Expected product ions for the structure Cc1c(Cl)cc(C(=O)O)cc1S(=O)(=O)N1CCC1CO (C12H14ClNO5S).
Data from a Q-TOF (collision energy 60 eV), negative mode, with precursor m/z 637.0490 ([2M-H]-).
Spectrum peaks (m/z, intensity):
125.016,13% | 164.026,3% | 188.979,78% |
203.988,7% | 227.990,8% | 245.999,100%
CCS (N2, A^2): 230.9
